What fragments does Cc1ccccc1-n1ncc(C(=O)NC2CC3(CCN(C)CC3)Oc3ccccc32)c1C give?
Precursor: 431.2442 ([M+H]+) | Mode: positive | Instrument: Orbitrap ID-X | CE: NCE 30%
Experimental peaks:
m/z  norm. int.
44.0493  22.5
112.1118  9.3
199.0862  20.7
216.1383  100.0
